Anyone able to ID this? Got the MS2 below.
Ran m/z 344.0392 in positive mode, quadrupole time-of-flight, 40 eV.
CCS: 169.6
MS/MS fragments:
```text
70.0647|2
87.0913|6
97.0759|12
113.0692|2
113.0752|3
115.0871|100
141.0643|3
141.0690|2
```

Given [M+H]+, one obtains M = 344.0392 - 1.0073 = 343.0319 Da.
Elemental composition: C13H15BrFN3O2, -3.6 ppm, RDBE 7.
Proposed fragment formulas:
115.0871 C5H11N2O+, loss of C8H5BrFNO
97.0759 C5H9N2+, loss of C8H7BrFNO2
87.0913 C4H11N2+, loss of C9H5BrFNO2
Q: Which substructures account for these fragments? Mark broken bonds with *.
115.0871 *NC1CCN(C)C1=O
Formula C13H15BrFN3O2 - structure CN1CCC(NC(=O)NCc2cc(F)cc(Br)c2)C1=O.
